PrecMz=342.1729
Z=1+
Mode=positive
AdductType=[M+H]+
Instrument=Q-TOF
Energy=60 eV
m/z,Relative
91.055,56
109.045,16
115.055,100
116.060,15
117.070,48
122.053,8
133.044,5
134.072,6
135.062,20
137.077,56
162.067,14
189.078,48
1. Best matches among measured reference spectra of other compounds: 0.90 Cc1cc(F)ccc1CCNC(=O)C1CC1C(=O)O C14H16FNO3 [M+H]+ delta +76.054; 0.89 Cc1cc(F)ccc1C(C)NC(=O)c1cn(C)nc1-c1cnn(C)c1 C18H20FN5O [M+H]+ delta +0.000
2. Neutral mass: 341.1652
3. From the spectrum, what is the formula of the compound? C18H20FN5O
4. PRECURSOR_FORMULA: C18H21FN5O+
5. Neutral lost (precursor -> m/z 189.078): C9H12FN
6. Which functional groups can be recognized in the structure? amide; benzene ring; pyrazole; aryl fluoride
7. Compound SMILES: Cc1cc(F)ccc1C(C)NC(=O)c1c(C)nn(C)c1-n1cccn1
